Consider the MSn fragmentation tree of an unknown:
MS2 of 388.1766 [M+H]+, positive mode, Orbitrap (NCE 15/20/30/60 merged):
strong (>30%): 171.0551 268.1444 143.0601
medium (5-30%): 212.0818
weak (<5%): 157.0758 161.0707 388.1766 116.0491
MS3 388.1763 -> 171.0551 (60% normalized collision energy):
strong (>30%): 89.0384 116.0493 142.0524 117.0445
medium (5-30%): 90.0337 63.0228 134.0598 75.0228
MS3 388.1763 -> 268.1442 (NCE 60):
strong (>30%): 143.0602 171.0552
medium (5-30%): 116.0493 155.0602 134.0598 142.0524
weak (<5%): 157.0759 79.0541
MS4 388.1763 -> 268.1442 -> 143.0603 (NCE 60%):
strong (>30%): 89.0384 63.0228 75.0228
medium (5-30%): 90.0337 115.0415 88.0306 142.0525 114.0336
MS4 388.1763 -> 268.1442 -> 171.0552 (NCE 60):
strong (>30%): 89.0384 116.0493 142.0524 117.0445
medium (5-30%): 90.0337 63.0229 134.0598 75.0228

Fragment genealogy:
C22H22N5O2+ -(C12H15N3O)-> C10H7N2O+
C22H22N5O2+ -(C6H4N2O)-> C16H18N3O+ -(C7H11NO)-> C9H7N2+
C22H22N5O2+ -(C6H4N2O)-> C16H18N3O+ -(C6H11N)-> C10H7N2O+
FORMULA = C22H21N5O2
SMILES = N#Cc1ccnc(OCC2CCCN(C(=O)c3cccc(-n4cccn4)c3)C2)c1
